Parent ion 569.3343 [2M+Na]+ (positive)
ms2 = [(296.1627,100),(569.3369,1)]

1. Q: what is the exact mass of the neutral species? 273.1729
2. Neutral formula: C17H23NO2
3. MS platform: Bruker timsTOF Pro 2
4. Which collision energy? 20 eV
5. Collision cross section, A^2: 261.9
